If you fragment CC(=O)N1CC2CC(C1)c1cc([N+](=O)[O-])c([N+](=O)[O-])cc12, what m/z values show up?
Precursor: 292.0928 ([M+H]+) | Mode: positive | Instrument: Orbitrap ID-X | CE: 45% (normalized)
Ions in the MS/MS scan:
292.0935	28
200.1070	100
156.0807	13
108.0440	24
53.0384	5
44.0492	9
42.0336	12
